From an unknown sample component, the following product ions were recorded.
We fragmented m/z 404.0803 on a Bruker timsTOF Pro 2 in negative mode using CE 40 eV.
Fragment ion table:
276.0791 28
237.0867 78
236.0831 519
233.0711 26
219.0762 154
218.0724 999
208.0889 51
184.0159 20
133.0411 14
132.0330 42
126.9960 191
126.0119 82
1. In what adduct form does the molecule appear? [M-H]-
2. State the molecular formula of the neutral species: C22H16ClN3O3
3. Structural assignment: c1cccc(Cl)c1OCC(=O)Nc1ccccc1-c1nc2ccccc2[nH]c1=O
